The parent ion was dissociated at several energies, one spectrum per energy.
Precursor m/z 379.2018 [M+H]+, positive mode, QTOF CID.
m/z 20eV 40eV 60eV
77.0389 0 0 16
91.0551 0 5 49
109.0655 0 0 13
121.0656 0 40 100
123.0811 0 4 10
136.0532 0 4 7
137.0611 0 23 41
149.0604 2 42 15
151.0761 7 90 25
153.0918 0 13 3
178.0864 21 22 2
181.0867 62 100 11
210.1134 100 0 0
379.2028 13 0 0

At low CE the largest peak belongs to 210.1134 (C11H16NO3+); by high CE, 121.0656 (C8H9O+) is largest.
{"formula": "C23H26N2O3", "smiles": "COCOc1ccc(OC)cc1CN1CC=C(c2c[nH]c3ccccc23)CC1"}
